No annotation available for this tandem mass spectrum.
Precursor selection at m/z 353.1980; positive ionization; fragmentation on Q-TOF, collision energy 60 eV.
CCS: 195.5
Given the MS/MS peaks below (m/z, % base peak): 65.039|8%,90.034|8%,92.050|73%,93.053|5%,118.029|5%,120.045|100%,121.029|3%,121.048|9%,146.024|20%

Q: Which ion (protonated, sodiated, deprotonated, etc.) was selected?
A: [M+H]+
Q: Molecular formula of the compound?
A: C20H24N4O2
Q: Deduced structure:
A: c1cc(C(=O)N2CCN(c3cccc(C)c3C)CC2)ccc1NC(N)=O
Q: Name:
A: {4-[4-(2,3-dimethylphenyl)piperazine-1-carbonyl]phenyl}urea
